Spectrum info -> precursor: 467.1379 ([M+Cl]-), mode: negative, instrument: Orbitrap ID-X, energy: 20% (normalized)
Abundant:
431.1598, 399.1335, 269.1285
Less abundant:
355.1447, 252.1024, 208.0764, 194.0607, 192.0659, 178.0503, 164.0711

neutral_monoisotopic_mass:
432.1685
Proposed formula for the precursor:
C25H24ClN2O5-
Exercise: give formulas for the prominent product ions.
431.1598 C25H23N2O5-, 399.1335 C24H19N2O4-, 355.1447 C23H19N2O2-, 269.1285 C16H17N2O2-, 252.1024 C16H14NO2-, 192.0659 C10H10NO3-, 178.0503 C9H8NO3-, 164.0711 C9H10NO2-
Which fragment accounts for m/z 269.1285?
C16H17N2O2-
Loss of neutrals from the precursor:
ClH (hydrogen chloride) to 431.1598
Determine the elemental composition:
C25H24N2O5
Rings/DBs:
15
List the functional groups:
amide; methoxy; benzene ring
Which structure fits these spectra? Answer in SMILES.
COc1cccc(NC(=O)C(Cc2ccccc2)NC(=O)C2COc3ccccc3O2)c1
What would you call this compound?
EiM08-08788
